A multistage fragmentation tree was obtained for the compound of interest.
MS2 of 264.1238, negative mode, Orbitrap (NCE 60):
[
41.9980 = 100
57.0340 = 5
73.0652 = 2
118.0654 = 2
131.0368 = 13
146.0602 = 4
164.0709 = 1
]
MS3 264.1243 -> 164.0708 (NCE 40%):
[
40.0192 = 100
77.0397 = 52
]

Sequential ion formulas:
C14H18NO4- -(C5H8O2)-> C9H10NO2-
1. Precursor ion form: [M-H]-
2. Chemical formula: C14H19NO4
3. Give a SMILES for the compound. CC(NC(=O)OC(C)(C)C)c1cccc(C(=O)O)c1
4. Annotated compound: (S)-3-(1-TERT-BUTOXYCARBONYLAMINO-ETHYL)-BENZOIC ACID
